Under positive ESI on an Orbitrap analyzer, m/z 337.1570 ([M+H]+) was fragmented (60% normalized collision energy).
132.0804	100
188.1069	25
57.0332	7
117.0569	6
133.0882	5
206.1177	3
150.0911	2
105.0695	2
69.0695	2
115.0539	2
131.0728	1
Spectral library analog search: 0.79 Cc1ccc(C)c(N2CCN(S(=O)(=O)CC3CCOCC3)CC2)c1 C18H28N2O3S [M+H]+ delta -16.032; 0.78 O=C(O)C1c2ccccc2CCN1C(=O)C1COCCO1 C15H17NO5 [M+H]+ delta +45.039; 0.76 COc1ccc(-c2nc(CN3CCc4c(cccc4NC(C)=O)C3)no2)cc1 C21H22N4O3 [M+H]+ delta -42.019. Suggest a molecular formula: C17H24N2O3S. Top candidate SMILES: O=C(CC)N1CCc2cc(C)c(S(=O)(=O)NC3CCCC3)cc21. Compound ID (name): N-CYCLOPENTYL-5-METHYL-1-PROPANOYL-2,3-DIHYDRO-1H-INDOLE-6-SULFONAMIDE.
